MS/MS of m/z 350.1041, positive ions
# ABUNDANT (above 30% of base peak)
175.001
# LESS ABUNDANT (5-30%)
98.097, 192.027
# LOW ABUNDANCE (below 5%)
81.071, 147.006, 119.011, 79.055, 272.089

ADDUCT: [M+H]+
CANDIDATE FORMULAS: C8H18F3N7OS2 (+0.5 ppm), C15H18F3NO3S (+2.5 ppm), C9H19F3N5O2PS (+5.5 ppm); 90 CHNOPSFCl formulas within 10 ppm
FORMULA: C15H18F3NO3S
FRAGMENTS: 175.001 C7H2F3O2+; 98.097 C6H12N+; 81.071 C6H9+
SMILES: CCS(=O)C1CCCCC1NC(=O)c1cc(F)c(F)c(O)c1F
INSTRUMENT: Bruker timsTOF Pro 2
COLLISION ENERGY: 40 eV
CCS: 171.9
